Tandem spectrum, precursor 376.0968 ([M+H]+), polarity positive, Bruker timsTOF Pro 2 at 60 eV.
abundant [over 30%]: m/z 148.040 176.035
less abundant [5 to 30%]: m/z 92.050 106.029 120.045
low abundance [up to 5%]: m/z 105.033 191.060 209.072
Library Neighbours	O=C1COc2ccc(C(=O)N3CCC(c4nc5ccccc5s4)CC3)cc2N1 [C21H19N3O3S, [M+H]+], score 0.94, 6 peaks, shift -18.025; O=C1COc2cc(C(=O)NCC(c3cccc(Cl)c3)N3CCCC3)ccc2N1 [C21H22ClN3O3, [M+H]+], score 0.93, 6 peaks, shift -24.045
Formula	C17H17N3O5S
Fragments	176.035 C9H6NO3+, 148.040 C8H6NO2+, 106.029 C6H4NO+
Rdbe	11
Smiles	CN(C)S(=O)(=O)c1cccc(NC(=O)c2ccc3c(c2)OCC(=O)N3)c1
